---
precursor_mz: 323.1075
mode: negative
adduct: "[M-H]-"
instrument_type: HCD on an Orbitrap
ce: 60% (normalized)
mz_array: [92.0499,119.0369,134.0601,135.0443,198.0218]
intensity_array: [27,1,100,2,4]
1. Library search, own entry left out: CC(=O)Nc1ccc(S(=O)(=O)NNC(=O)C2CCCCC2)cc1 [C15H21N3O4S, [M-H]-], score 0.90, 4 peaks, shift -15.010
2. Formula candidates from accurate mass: C15H20N2O4S (+1.2 ppm), C10H18ClF5N4 (+2.3 ppm), C12H18F6O3 (-3.8 ppm), C10H21ClN6O2S (+3.9 ppm), C13H25O5PS (-3.9 ppm); 31 CHNOPSFCl formulas within 5 ppm
3. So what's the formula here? C15H20N2O4S
4. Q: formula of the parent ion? C15H19N2O4S-
5. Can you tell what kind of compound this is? Carbonyl compounds
6. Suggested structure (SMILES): CC(=O)c1ccc(S(=O)(=O)NC(=O)NC2CCCCC2)cc1
7. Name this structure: acetohexamide
